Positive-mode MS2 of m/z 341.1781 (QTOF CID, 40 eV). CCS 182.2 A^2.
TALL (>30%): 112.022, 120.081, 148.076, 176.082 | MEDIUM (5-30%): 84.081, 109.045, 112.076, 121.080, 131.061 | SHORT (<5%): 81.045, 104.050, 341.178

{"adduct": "[M+H]+", "formula": "C19H21FN4O", "name": "3-[2-(3-fluorophenyl)pyrrolidine-1-carbonyl]-6-(pyrrolidin-1-yl)pyridazine", "smiles": "O=C(c1ccc(N2CCCC2)nn1)N1CCCC1c1cccc(F)c1"}
